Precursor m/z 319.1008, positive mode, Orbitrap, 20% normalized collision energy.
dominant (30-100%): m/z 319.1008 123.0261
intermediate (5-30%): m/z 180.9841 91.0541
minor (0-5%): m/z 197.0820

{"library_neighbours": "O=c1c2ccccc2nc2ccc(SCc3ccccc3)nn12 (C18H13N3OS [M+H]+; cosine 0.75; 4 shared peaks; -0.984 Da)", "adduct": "[M+H]+", "formula": "C18H14N4S", "precursor_ion": "C18H15N4S+", "groups": "thioether; benzene ring", "smiles": "c1ccc(CSc2ccc3nnc(-c4ccccc4)n3n2)cc1", "name": "6-(benzylthio)-3-phenyl-[1,2,4]triazolo[4,3-b]pyridazine"}
